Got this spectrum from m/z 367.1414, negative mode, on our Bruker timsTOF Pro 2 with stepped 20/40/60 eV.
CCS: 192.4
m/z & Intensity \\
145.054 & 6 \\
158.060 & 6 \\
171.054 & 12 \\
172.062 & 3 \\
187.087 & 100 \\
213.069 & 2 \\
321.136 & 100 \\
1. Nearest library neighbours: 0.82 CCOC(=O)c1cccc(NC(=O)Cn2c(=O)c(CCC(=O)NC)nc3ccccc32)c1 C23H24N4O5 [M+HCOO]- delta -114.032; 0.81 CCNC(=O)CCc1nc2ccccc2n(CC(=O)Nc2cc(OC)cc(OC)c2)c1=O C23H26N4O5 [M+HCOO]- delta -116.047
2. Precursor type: [M+HCOO]-
3. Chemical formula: C18H18N4O2
4. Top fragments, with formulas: 321.136 C18H17N4O2-, 187.087 C11H11N2O-, 171.054 C10H7N2O-, 158.060 C10H8NO-
5. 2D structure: COc1cc(CNC(=O)NCc2cccnc2)c2ccccc2n1
